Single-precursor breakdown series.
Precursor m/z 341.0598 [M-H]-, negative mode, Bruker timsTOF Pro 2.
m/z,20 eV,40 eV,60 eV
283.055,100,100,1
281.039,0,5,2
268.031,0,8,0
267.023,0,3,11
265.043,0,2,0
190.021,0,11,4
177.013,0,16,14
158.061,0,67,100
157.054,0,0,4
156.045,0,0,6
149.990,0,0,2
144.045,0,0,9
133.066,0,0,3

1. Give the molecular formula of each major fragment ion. 283.055 C15H11N2O2S-; 267.023 C14H7N2O2S-; 190.021 C9H6N2OS-; 177.013 C8H5N2OS-
2. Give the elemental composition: C17H14N2O4S
3. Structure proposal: CC(=Cc1ccc(OCC(=O)O)cc1)c1nc2sccc2c(=O)[nH]1
